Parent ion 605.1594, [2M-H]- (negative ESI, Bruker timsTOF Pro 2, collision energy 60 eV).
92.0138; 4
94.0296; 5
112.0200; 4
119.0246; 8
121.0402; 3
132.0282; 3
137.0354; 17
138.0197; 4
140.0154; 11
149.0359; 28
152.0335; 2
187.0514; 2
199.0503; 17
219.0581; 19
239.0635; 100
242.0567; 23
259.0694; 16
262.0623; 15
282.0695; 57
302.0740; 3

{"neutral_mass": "303.0831", "formula": "C12H12F3N3O3", "fragments": "282.0695 C12H10F2N3O3-, 239.0635 C11H9F2N2O2-, 219.0581 C11H8FN2O2-, 149.0359 C7H5N2O2-, 137.0354 C6H5N2O2-, 119.0246 C6H3N2O-, 112.0200 C5H3FNO-, 94.0296 C5H4NO-", "groups": "amide, pyridine, pyrrolidine, trifluoromethyl", "smiles": "FC(F)(F)C1CN(C(=O)c2ccc(O)nc2)CC1C(N)=O", "name": "(3S,4S)-1-(6-hydroxypyridine-3-carbonyl)-4-(trifluoromethyl)pyrrolidine-3-carboxamide"}
